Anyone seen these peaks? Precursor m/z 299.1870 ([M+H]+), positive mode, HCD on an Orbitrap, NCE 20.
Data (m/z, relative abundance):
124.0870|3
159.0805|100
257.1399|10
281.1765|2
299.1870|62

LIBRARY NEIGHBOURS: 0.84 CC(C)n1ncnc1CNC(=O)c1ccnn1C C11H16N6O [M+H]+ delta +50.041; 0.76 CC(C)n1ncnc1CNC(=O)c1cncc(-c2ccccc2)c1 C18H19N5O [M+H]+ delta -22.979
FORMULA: C17H22N4O
FRAGMENTS: 257.1399 C14H17N4O+; 159.0805 C11H11O+
SMILES: CC(C)n1cnnc1CNC(=O)c1ccc2c(c1)CCCC2
